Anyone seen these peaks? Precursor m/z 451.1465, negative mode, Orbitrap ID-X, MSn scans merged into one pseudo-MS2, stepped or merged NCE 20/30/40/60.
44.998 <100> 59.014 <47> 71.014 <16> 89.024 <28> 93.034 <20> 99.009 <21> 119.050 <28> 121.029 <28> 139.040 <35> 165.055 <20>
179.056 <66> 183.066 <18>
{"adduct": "[M+HCOO]-", "formula": "C17H26O11", "fragments": "179.056 C6H11O6-, 59.014 C2H3O2-, 44.998 CHO2-", "diagnostic_ions": "59.014 = acetate or sugar cross-ring ion", "np_class": "Terpenoids / Monoterpenoids", "smiles": "CC(=O)OC1(C)CC(O)C2(O)C=COC(OC3OC(CO)C(O)C(O)C3O)C12", "name": "8-O-Acetylharpagide", "reported_from": "Ajuga decumbens, Ajuga reptans, Scrophularia scorodonia, Ajuga taiwanensis and others"}
